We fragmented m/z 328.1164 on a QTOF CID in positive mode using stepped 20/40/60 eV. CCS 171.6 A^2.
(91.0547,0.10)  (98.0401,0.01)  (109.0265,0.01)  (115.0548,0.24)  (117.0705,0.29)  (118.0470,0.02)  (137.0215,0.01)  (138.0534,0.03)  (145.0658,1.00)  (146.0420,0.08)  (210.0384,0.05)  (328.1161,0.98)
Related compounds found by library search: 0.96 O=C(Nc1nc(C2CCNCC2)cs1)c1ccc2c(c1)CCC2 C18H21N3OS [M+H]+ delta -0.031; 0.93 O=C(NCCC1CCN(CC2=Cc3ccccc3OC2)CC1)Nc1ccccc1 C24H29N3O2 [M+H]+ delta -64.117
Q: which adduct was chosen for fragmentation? [M+H]+
State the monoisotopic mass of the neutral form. 327.1082
Formulas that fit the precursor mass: C12H26NO3PS2 (-0.1 ppm), C16H16F3NO3 (+2.7 ppm), C9H13F4N7O2 (+7.5 ppm); 53 CHNOPSFCl formulas within 10 ppm
Formula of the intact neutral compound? C16H16F3NO3
Ion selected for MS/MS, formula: C16H17F3NO3+
Which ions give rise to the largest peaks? 210.0384 C7H7F3NO3+, 115.0548 C9H7+, 91.0547 C7H7+
Assigned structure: C1CC(C(=O)O)(C(F)(F)F)CN1C(=O)c1ccc2c(c1)CCC2
